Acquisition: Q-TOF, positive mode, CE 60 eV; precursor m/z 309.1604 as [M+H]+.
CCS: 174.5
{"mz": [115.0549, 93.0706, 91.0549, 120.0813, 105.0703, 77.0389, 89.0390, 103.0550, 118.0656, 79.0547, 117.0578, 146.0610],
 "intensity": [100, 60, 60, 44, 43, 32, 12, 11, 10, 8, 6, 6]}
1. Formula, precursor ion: C19H21N2O2+
2. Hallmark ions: 91.0549 = benzyl/tropylium, 77.0389 = phenyl
3. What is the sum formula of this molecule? C19H20N2O2
4. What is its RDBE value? 11
5. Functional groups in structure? methoxy; urea; benzene ring; alkyne
6. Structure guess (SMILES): COCc1ccccc1CNC(=O)NCC#Cc1ccccc1
